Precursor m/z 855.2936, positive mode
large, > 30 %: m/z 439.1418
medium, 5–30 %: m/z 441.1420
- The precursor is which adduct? [2M+Na]+
- Determine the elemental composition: C20H24N4O4S
- Which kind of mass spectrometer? Bruker timsTOF Pro 2
- Which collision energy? stepped 20/40/60 eV
- CCS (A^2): 275.9
